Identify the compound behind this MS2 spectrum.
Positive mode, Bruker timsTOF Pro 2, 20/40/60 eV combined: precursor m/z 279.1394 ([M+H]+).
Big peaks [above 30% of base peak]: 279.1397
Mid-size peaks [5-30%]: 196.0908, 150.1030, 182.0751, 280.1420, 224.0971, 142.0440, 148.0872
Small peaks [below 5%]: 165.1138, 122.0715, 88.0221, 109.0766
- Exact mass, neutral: 278.1314
- Precursor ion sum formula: C12H19N6S+
- Main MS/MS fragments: 196.0908 C9H14N3S+; 182.0751 C8H12N3S+; 150.1030 C8H12N3+
- The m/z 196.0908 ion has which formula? C9H14N3S+
- Name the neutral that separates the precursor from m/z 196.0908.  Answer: C3H5N3
- What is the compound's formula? C12H18N6S
- What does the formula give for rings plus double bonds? 7
- Functional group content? aniline nitrogen; piperidine
- Putative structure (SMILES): C1(c2n[nH]c(C)n2)CCCCN1c1nc(CC)ns1
